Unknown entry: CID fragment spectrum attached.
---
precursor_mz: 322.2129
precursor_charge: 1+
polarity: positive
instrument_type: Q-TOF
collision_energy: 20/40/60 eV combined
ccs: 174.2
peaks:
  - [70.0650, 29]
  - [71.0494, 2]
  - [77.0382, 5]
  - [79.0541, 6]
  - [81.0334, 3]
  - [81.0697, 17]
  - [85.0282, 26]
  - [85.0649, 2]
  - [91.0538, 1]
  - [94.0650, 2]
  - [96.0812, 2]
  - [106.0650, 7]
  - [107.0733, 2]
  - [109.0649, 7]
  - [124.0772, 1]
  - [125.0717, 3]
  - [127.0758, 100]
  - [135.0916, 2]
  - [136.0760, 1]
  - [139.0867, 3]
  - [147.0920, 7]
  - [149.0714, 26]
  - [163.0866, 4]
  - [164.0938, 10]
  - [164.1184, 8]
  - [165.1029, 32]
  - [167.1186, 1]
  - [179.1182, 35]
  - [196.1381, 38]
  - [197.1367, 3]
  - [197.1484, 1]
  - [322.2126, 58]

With [M+H]+ as the ion type, we get M = 322.2129 - 1.0073 = 321.2056.
Searched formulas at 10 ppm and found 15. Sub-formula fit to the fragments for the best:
C17H27N3O3 +1.2 ppm, 89%
C15H32NO4P -4.0 ppm, 64%
C10H24FN9O2 +6.0 ppm, 63%
C14H31N3O3S -9.3 ppm, 56%
C13H23N9O +9.5 ppm, 63%
Only C17H27N3O3 explains m/z 164.0938, assigning it to C9H12N2O+; C15H32NO4P does not.
Scoring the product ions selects C17H27N3O3 (mass error +1.2 ppm, RDBE 6).
Fragment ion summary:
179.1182 C10H15N2O+, loss of C7H13NO2
165.1029 C9H13N2O+, loss of C8H15NO2
149.0714 C8H9N2O+, loss of C9H19NO2
127.0758 C7H11O2+, loss of C10H17N3O
70.0650 C4H8N+, loss of C13H20N2O3; pyrrolinium (proline/pyrrolidine immonium)
Substructure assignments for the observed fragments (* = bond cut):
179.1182 *CCCC(*)c1c(C)nn(C)c1OC
165.1029 *CCC(*)c1c(C)nn(C)c1OC
149.0714 *CC(*)c1c(C)nn(C)c1OC
127.0758 *C(=O)CCC1CCCO1
The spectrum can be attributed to 1-[2-(5-methoxy-1,3-dimethyl-1H-pyrazol-4-yl)pyrrolidin-1-yl]-3-(oxolan-2-yl)propan-1-one, C17H27N3O3, COc1c(C2CCCN2C(=O)CCC2CCCO2)c(C)nn1C.
